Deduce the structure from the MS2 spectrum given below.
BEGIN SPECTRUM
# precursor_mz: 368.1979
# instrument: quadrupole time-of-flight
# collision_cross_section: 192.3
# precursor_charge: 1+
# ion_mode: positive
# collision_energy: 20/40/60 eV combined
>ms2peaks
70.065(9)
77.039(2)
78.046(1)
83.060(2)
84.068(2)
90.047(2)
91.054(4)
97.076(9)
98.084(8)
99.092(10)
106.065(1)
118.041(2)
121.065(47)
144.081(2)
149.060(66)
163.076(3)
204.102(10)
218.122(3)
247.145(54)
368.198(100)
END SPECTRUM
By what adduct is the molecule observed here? [M+H]+. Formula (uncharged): C21H25N3O3. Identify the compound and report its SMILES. COC(=O)c1ccc(CN2CCN(CC(=O)Nc3ccccc3)CC2)cc1.
